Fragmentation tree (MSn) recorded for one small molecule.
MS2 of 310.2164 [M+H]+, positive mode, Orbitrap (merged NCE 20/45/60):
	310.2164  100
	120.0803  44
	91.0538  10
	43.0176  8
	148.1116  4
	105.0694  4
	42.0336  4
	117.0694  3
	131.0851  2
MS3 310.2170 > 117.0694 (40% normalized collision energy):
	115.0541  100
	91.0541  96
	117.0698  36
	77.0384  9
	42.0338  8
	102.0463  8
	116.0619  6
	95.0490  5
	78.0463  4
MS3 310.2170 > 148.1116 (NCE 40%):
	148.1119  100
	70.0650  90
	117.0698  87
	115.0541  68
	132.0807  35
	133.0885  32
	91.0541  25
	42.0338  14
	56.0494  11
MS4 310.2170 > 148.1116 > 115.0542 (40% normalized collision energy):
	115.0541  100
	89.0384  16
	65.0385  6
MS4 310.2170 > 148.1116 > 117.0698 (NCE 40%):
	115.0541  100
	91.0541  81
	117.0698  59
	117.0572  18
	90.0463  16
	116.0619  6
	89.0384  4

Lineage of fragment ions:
C21H28NO+ -(C12H19NO)-> C9H9+
C21H28NO+ -(C11H14O)-> C10H14N+ -(CH7N)-> C9H7+
C21H28NO+ -(C11H14O)-> C10H14N+ -(CH5N)-> C9H9+
{"formula": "C21H27NO", "smiles": "CC1C(c2ccccc2)N(C)C(c2ccccc2)C(C)C1(C)O", "name": "1,3,4,5-tetramethyl-2,6-diphenylpiperidin-4-ol"}
